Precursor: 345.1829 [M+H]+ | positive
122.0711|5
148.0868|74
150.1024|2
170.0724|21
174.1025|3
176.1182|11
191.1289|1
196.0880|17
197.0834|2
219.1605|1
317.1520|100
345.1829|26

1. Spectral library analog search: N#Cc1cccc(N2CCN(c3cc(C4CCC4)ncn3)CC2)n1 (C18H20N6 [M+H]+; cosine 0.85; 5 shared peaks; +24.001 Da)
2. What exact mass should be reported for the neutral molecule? 344.1761
3. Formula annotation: C17H21FN6O
4. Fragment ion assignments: 317.1520 C15H18FN6O+, 196.0880 C9H11FN3O+, 176.1182 C10H14N3+, 174.1025 C10H12N3+, 170.0724 C7H9FN3O+, 148.0868 C8H10N3+, 122.0711 C6H8N3+
5. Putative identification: 2-[4-(6-cyclobutylpyrimidin-4-yl)piperazin-1-yl]-5-fluoro-6-methyl-3,4-dihydropyrimidin-4-one
6. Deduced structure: Cc1nc(N2CCN(c3cc(C4CCC4)ncn3)CC2)[nH]c(=O)c1F
7. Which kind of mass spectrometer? Orbitrap ID-X
8. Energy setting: 45% (normalized)
